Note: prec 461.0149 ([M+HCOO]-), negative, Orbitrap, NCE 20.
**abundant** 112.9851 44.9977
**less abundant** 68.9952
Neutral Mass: 416.0164
Formula: C17H15Cl2FN2O3S
Precursor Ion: C18H16Cl2FN2O5S-
Smiles: O=C(c1cccc(F)c1)N1CCN(S(=O)(=O)c2ccc(Cl)c(Cl)c2)CC1
